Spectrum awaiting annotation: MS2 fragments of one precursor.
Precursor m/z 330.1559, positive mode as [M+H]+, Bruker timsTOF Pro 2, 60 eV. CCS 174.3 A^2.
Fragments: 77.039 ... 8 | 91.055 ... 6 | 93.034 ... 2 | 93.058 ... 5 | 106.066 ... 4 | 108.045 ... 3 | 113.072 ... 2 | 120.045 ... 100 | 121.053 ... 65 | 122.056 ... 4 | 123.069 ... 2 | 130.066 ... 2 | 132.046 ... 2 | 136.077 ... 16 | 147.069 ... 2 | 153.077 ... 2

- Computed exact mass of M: 329.1488
- Annotate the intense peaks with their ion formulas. 136.077 C8H10NO+, 121.053 C5H5N4+, 120.045 C7H6NO+, 91.055 C7H7+, 77.039 C6H5+
- Precursor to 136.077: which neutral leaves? C8H10N4O2
- Anything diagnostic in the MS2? 77.039 = phenyl
- What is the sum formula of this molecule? C16H19N5O3
- Index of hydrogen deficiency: 10
- Give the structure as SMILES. COc1ccccc1N1CC(C(=O)Nc2nnn(C)c2C)CC1=O
- Annotated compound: N-(1,5-dimethyl-1H-1,2,3-triazol-4-yl)-1-(2-methoxyphenyl)-5-oxopyrrolidine-3-carboxamide
